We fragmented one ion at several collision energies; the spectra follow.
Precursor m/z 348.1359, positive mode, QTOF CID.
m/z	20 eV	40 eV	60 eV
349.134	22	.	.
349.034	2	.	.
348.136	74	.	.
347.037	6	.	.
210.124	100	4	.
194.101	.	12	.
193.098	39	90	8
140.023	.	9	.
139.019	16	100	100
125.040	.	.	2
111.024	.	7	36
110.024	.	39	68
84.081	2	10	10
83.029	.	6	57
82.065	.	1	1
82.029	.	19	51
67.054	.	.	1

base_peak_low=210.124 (C10H16N3O2+); base_peak_high=139.019 (C7H4FO2+)
Adduct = [M+H]+
Fragments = 210.124 C10H16N3O2+, 193.098 C10H13N2O2+, 139.019 C7H4FO2+, 111.024 C6H4FO+, 110.024 C5H4NO2+, 84.081 C5H10N+, 83.029 C5H4F+, 82.029 C4H4NO+
Formula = C17H18FN3O4
Smiles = c1cc(F)c(O)c(C(=O)NC2CCCN(C(=O)c3cc(C)no3)C2)c1
